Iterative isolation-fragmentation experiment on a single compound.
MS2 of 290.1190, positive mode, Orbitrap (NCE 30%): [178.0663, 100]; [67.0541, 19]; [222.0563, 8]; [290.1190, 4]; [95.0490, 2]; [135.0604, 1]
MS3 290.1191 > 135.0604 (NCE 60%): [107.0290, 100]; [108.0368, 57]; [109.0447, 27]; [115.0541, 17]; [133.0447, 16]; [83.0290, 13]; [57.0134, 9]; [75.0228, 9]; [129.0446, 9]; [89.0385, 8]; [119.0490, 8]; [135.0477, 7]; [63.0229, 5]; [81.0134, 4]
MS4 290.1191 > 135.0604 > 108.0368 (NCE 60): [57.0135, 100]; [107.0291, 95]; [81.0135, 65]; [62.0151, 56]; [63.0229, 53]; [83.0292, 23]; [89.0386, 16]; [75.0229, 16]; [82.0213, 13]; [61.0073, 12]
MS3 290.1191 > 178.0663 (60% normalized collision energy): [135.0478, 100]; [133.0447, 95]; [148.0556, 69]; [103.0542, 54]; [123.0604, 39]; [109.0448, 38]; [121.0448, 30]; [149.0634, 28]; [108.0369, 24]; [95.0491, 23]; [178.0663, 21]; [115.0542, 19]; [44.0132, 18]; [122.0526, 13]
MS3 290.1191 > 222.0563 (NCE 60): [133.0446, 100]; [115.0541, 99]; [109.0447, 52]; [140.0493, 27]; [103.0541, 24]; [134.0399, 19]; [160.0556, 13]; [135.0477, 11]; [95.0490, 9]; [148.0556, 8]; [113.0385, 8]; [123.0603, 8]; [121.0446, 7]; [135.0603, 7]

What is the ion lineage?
C16H17FNO3+ -(C7H9NO3)-> C9H8F+ -(C2H3)-> C7H5F+
C16H17FNO3+ -(C6H8O2)-> C10H9FNO+
C16H17FNO3+ -(C5H8)-> C11H9FNO3+
1. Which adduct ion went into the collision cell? [M+H]+
2. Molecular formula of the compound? C16H16FNO3
3. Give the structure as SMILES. O=C(O)c1ccc(F)c2c1CN(C(=O)C1CC=CC1)CC2
